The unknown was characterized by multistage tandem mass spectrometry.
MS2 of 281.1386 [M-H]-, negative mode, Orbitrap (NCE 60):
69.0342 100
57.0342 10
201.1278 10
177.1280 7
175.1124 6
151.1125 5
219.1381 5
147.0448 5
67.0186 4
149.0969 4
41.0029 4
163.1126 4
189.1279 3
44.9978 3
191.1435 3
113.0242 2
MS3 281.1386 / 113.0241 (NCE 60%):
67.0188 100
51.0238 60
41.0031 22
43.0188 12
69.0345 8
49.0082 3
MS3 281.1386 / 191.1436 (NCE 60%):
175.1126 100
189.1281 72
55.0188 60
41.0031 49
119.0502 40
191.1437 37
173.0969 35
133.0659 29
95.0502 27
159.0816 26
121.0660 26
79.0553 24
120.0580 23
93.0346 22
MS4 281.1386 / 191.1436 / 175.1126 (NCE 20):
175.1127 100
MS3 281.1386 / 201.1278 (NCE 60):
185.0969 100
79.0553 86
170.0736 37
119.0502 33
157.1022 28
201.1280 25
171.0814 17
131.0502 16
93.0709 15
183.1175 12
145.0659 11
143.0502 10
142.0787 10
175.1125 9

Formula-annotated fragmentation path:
C15H21O5-, minus C10H16O2 gives C5H5O3-
C15H21O5-, minus C2H2O4 gives C13H19O-, minus CH4 gives C12H15O-
C15H21O5-, minus CH4O4 gives C14H17O-
formula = C15H22O5
name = Lactarolide a
smiles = CC1(C)CC2C(O)C3=C(CC(C)(O)C2C1)C(=O)OC3O
reported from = Lactarius scrobiculatus, Lactarius pallidus, Lactarius blennius
